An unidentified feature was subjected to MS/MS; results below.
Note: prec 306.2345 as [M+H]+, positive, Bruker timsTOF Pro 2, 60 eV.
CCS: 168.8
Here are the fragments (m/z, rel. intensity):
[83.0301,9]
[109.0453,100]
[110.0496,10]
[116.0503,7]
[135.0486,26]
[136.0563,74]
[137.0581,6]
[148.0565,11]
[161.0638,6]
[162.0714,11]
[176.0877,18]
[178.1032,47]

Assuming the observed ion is [M+H]+, M is 306.2345 - 1.0073 = 305.2272 Da.
For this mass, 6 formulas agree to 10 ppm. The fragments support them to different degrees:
C18H28FN3 +1.6 ppm, 95%
C15H29F2N3O -2.1 ppm, 0%
C17H33ClFN -4.4 ppm, 0%
C10H27N9O2 -5.1 ppm, 0%
C13H31N5OS +7.5 ppm, 28%
The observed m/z 109.0453 matches C7H6F+, which is contained in C18H28FN3 and absent from C13H31N5OS.
Looks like C18H28FN3 is the answer: fragments fit, +1.6 ppm, RDBE 6.
Main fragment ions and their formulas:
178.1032 C11H13FN+, loss of C7H16N2
176.0877 C11H11FN+, loss of C7H18N2
136.0563 C8H7FN+, loss of C10H22N2
135.0486 C8H6FN+, loss of C10H23N2
109.0453 C7H6F+, loss of C11H23N3; fluorobenzyl
The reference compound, CC(N)C1CCN(Cc2c(F)cccc2N2CCCC2)CC1, has the formula C18H28FN3.
